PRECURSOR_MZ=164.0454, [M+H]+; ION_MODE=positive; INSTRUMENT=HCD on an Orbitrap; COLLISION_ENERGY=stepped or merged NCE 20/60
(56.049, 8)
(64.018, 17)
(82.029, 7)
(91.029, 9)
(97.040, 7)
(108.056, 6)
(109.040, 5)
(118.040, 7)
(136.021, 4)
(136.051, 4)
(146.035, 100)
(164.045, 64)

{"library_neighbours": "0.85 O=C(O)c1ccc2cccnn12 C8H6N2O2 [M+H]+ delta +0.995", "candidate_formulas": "C7H5N3O2 (-0.3 ppm)", "formula": "C7H5N3O2", "smiles": "O=C(O)c1cnn2cccnc12"}
